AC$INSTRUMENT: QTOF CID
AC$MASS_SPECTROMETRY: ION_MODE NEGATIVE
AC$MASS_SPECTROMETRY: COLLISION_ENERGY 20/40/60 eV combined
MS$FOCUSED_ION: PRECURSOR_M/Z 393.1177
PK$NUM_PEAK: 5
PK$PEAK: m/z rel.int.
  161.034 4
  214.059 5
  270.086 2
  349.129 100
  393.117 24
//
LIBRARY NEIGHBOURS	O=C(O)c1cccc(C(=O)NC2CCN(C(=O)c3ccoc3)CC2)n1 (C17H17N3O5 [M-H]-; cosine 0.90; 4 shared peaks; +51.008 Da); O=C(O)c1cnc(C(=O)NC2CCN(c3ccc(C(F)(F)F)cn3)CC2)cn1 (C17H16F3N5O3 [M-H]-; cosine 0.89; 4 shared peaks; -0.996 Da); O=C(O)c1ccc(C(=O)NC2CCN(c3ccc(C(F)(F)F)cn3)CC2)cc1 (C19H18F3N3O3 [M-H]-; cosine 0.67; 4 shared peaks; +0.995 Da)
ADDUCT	[M-H]-
CANDIDATE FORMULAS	C16H19F5N4S (-0.2 ppm), C16H28ClN2O3PS (+0.8 ppm), C18H17F3N4O3 (-0.8 ppm), C15H18N6O7 (+3.2 ppm), C14H19N8O4P (-4.3 ppm); 171 CHNOPSFCl formulas within 10 ppm
FORMULA	C18H17F3N4O3
FRAGMENTS	349.129 C17H16F3N4O-; 214.059 C9H7F3N3-; 161.034 C6H4F3N2-
NEUTRAL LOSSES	CO2 (carbon dioxide) to 349.129
SMILES	O=C(NC1CCN(c2ccc(C(F)(F)F)cn2)CC1)c1ccc(C(=O)O)nc1
NAME	5-({1-[5-(trifluoromethyl)pyridin-2-yl]piperidin-4-yl}carbamoyl)pyridine-2-carboxylic acid
